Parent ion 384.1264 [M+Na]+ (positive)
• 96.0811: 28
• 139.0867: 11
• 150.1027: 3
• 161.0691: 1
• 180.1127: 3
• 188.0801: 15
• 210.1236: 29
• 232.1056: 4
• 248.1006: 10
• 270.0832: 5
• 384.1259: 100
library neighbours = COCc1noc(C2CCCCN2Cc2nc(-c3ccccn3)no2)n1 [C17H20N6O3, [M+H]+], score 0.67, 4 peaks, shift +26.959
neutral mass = 361.1362
candidate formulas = C10H20N9O4P (-1.1 ppm), C14H18F3N5O3 (+2.8 ppm), C19H23NO4S (+6.6 ppm); 77 CHNOPSFCl formulas within 10 ppm
formula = C14H18F3N5O3
fragments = 270.0832 C10H12F3N3NaO+, 232.1056 C10H13F3N3+, 210.1236 C10H16N3O2+, 180.1127 C9H14N3O+, 139.0867 C7H11N2O+, 96.0811 C6H10N+
smiles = COCc1noc(CN2CCCCC2c2nnc(CC(F)(F)F)o2)n1
instrument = Bruker timsTOF Pro 2
collision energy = 20/40/60 eV combined
ccs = 182.4
